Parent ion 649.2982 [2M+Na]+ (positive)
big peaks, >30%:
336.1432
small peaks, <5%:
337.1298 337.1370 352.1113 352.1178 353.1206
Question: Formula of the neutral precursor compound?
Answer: C16H19N5O2
Question: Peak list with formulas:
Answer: 336.1432 C16H19N5NaO2+
Question: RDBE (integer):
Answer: 10
Question: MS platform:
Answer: Bruker timsTOF Pro 2
Question: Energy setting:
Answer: 20 eV
Question: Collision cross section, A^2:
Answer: 250.5
